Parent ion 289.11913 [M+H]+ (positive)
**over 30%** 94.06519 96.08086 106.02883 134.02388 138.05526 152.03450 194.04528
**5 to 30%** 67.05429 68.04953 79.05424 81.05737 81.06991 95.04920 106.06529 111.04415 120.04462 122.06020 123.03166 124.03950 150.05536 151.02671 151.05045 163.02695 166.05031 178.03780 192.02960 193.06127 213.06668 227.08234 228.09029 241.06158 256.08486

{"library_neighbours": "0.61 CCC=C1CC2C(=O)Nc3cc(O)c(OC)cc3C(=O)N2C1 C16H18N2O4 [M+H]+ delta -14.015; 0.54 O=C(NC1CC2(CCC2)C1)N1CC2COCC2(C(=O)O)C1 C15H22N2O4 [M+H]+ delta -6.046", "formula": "C15H16N2O4", "fragments": "138.05526 C7H8NO2+, 134.02388 C7H4NO2+, 106.02883 C6H4NO+", "class": "Benzodiazepines / 1,4-benzodiazepines", "np_class": "Alkaloids; Anthranilic acid alkaloids", "name": "Oxotomaymycin", "smiles": "CC=C1CC2C(=O)Nc3cc(O)c(OC)cc3C(=O)N2C1", "reported_from": "Streptomyces achromogenes", "instrument": "Orbitrap ID-X", "collision_energy": "60% (normalized)"}
